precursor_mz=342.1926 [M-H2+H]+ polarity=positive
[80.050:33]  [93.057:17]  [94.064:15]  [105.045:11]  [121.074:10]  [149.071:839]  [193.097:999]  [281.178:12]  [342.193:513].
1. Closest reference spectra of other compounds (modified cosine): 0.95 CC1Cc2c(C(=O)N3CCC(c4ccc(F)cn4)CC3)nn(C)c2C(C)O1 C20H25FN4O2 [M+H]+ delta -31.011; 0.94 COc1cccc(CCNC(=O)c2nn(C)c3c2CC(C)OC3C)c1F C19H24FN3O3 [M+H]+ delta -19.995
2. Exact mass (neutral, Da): 343.2008
3. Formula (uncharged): C18H25N5O2
4. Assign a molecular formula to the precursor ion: C18H24N5O2+
5. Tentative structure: CCn1cnc2c1CCN(C(=O)c1nn(C)c3c1CC(C)OC3C)C2
6. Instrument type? Bruker timsTOF Pro 2
7. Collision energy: stepped 20/40/60 eV
8. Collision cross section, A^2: 185.2
